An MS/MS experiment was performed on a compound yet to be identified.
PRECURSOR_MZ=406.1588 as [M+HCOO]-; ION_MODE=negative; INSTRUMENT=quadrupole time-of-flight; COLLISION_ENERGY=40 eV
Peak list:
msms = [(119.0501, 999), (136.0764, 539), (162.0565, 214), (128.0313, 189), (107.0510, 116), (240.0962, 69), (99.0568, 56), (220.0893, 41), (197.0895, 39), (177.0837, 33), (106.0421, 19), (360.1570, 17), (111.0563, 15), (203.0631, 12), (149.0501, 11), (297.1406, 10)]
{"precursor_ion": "C20H22F2N3O4-", "formula": "C19H21F2N3O2", "smiles": "c1c(O)cccc1CCNC(=O)NC1CCN(c2c(F)cccc2F)C1"}
